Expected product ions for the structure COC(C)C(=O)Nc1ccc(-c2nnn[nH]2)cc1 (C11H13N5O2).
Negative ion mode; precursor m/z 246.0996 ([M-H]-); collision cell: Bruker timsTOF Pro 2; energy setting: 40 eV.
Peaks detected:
70.030|31[C3H4NO-] 76.018|14 90.034|7[C6H4N-] 102.056|100[C4H8NO2-] 103.043|65[C7H5N-] 104.050|31[C7H6N-] 106.041|6 107.056|6 116.052|9[C8H6N-] 131.035|7
133.052|7 157.053|38 158.062|63[C10H8NO-] 158.068|15 160.042|7[C9H6NO2-] 190.084|14
CCS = 164.8
